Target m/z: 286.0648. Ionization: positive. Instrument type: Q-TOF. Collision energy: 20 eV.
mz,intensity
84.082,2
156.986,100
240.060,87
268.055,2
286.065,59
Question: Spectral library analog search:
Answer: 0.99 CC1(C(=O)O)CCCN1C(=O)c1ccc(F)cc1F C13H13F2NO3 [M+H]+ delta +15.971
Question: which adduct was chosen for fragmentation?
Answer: [M+H]+
Question: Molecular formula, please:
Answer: C13H13ClFNO3
Question: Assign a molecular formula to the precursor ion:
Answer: C13H14ClFNO3+
Question: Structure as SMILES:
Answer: c1cc(F)c(C(=O)N2CCC(C)(C(=O)O)C2)cc1Cl
Question: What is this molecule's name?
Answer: 1-(5-chloro-2-fluorobenzoyl)-3-methylpyrrolidine-3-carboxylic acid
